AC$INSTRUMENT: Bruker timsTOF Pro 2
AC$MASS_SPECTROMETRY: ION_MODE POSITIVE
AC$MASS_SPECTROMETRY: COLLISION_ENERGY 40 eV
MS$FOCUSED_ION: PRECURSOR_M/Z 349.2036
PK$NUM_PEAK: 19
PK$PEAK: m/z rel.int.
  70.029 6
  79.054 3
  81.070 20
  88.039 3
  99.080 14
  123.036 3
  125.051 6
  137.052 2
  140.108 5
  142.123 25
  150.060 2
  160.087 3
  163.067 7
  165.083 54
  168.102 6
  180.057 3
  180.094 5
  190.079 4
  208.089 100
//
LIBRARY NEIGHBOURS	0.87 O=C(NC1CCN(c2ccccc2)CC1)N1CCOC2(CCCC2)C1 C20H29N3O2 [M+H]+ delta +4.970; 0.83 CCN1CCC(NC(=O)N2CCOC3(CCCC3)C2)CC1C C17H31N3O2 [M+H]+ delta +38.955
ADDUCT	[M+H]+
FORMULA	C18H25FN4O2
PRECURSOR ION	C18H26FN4O2+
FRAGMENTS	208.089 C10H11FN3O+, 165.083 C9H10FN2+, 142.123 C8H16NO+, 99.080 C6H11O+, 81.070 C6H9+
SMILES	c1cnc(N2CCC(NC(=O)N3CCOC4(CCCC4)C3)C2)c(F)c1
